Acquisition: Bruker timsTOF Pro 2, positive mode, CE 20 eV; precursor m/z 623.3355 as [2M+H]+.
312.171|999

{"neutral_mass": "311.1634", "formula": "C18H21N3O2", "rdbe": "10", "groups": "amide; benzene ring", "smiles": "O=C(NCCn1ncc2ccccc2c1=O)C1C2CCCCC21"}
